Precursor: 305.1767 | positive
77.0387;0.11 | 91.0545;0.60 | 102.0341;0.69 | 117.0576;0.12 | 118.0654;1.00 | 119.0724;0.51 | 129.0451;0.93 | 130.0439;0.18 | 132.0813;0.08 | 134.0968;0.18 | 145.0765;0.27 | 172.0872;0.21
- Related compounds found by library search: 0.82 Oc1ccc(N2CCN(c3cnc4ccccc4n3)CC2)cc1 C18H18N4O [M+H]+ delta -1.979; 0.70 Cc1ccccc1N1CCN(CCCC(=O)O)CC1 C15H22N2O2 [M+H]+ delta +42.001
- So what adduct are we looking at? [M+H]+
- Possible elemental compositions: C19H20N4 (+2.1 ppm), C14H26FN2O2P (-7.1 ppm), C16H24N4S (-9.0 ppm); 21 CHNOPSFCl formulas within 10 ppm
- Formula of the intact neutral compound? C19H20N4
- Major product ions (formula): 129.0451 C8H5N2+, 118.0654 C8H8N+, 102.0341 C7H4N+
- Anything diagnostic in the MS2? 77.0387 = phenyl
- Write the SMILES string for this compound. Cc1cccc(N2CCN(c3cnc4ccccc4n3)CC2)c1
- Which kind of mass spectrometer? Bruker timsTOF Pro 2
- Energy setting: 60 eV
- Collision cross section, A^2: 179.2
